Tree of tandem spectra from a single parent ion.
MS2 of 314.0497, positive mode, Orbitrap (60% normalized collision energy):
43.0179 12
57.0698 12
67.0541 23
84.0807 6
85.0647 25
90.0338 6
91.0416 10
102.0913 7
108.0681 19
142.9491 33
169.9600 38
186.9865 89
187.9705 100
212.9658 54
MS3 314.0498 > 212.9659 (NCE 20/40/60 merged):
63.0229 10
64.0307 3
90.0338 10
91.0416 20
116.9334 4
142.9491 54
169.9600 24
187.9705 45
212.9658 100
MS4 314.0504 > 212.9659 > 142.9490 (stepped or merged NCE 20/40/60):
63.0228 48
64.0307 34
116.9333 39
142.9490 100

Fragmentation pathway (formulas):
C12H17BrN3O2+ -(C5H11NO)-> C7H6BrN2O+
adduct: [M+H]+
formula: C12H16BrN3O2
smiles: Cc1nc(NC(=O)NCC2CCCO2)ccc1Br
